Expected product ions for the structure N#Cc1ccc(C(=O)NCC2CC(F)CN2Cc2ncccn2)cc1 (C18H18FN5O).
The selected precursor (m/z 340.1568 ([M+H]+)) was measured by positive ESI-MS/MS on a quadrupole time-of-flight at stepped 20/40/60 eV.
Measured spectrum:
INTENSE (> 30 %): 340.157 [C18H19FN5O+]. MODERATE (5–30 %): 80.050 / 102.035 / 107.061 / 130.031 / 174.104 / 194.110 [C10H13FN3+]. FAINT (≤ 5 %): 157.077 [C7H10FN2O+] / 160.088 / 320.152 [C18H18N5O+].
